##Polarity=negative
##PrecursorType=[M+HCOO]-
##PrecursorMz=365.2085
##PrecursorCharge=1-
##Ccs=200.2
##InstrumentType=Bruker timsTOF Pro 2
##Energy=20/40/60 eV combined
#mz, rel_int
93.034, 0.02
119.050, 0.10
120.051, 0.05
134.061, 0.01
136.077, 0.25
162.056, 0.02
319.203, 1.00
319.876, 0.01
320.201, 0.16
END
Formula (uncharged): C18H28N2O3. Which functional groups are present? phenol; urea; benzene ring. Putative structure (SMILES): CC(NC(=O)NCC1CCOC1C(C)(C)C)c1cccc(O)c1. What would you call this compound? 3-{[(2S,3R)-2-tert-butyloxolan-3-yl]methyl}-1-[(1S)-1-(3-hydroxyphenyl)ethyl]urea.
